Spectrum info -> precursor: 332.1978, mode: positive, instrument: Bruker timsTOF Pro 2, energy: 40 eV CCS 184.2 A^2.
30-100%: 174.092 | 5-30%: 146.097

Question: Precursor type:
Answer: [M+H]+
Question: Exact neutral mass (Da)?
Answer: 331.1896
Question: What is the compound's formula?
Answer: C18H25N3O3
Question: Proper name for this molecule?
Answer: N-({4-[(1-methyl-2-oxo-1,2,3,4-tetrahydroquinolin-6-yl)methyl]morpholin-2-yl}methyl)acetamide
Question: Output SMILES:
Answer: N1(C)C(=O)CCc2cc(CN3CCOC(CNC(C)=O)C3)ccc21
